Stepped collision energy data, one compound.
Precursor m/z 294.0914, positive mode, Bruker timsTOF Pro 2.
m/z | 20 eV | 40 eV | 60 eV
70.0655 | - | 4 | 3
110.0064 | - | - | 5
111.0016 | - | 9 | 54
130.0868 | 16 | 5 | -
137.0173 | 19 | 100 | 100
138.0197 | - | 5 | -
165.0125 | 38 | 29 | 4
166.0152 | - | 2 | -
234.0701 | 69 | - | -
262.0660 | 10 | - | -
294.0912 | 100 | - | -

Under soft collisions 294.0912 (C13H16N3O3S+) leads; under hard collisions 137.0173 (C6H5N2S+) leads.
- What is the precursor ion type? [M+H]+
- Formula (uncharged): C13H15N3O3S
- SMILES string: COC(=O)C1CCCN1C(=O)Cc1cn2ccsc2n1
